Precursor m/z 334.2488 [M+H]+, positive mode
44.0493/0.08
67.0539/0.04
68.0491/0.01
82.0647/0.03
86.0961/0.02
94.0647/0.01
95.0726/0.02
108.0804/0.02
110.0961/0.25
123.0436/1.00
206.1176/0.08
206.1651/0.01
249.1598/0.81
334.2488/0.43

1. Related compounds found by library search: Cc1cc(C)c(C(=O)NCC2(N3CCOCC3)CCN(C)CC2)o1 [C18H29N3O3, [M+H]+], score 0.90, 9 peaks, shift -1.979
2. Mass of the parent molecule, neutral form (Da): 333.2416
3. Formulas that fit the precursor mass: C19H31N3O2 (-0.3 ppm), C14H32ClN7 (+2.3 ppm), C12H31N9S (-2.4 ppm), C16H32FN3O3 (-3.7 ppm), C12H28FN9O (+4.3 ppm)
4. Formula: C19H31N3O2
5. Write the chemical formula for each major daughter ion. 249.1598 C14H21N2O2+; 123.0436 C7H7O2+; 110.0961 C7H12N+
6. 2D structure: c1(C)cc(C)c(C(=O)NCC2(N3CCCCC3)CCN(C)CC2)o1
7. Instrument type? Orbitrap ID-X
8. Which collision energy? merged NCE 15/20/30/60
